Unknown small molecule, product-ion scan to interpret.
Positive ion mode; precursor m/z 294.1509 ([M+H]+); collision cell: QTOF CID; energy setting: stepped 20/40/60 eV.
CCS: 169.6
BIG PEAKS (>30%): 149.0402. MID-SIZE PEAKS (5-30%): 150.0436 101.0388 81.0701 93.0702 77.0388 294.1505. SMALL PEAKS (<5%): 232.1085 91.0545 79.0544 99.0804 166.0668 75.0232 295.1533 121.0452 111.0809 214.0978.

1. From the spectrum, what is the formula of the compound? C16H20FNO3
2. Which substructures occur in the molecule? alcohol, secondary amine, benzene ring, furan, aryl fluoride
3. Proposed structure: c1cc2oc(CNC3(CCO)CCOCC3)cc2cc1F
4. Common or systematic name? 2-(4-{[(5-fluoro-1-benzofuran-2-yl)methyl]amino}oxan-4-yl)ethan-1-ol
